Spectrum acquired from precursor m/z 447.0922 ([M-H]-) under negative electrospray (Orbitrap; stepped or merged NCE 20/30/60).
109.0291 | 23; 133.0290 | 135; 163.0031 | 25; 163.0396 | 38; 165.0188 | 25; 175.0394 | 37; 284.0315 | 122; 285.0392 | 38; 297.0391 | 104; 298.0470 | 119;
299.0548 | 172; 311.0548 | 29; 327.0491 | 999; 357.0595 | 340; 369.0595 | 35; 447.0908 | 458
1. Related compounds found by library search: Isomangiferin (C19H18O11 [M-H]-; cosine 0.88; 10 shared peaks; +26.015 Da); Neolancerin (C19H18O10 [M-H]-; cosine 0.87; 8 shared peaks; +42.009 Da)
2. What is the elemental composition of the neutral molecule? C21H20O11
3. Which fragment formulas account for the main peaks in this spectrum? 357.0595 C18H13O8-; 327.0491 C17H11O7-; 299.0548 C16H11O6-; 284.0315 C15H8O6-; 133.0290 C8H5O2-
4. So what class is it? Flavonoids / Flavonoid glycosides
5. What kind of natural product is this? Shikimates and Phenylpropanoids; Flavonoids; Flavones
6. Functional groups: phenol, alcohol, benzene ring
7. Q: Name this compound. Orientin
8. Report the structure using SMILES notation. O=c1cc(-c2ccc(O)c(O)c2)oc2c(C3OC(CO)C(O)C(O)C3O)c(O)cc(O)c12
9. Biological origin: Passiflora incarnata, Vitex polygama, among others
